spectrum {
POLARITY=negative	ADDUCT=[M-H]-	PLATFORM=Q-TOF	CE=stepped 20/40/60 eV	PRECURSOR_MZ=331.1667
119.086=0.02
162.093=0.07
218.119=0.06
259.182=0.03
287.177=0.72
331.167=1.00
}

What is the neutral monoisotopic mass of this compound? 332.1736
Formulas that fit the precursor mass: C18H24N2O4 (+1.1 ppm), C15H25FN2O5 (-2.3 ppm), C21H23F3 (-3.6 ppm), C17H27F2O2P (+6.9 ppm); 36 CHNOPSFCl formulas within 10 ppm
Chemical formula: C18H24N2O4
What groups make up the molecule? carboxylic acid, amide, lactam, benzene ring
Tentative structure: CCCc1ccc(C(=O)NC2CCCCN(CC(=O)O)C2=O)cc1
